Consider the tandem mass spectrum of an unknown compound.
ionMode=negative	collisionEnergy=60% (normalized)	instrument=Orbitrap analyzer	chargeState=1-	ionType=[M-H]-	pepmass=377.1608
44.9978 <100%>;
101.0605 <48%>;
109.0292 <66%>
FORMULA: C20H26O7
SMILES: CC1CC2OCC3(O)CCC(O)C(C14CC(c1ccoc1)OC4=O)C23CO
NAME: challenge-201
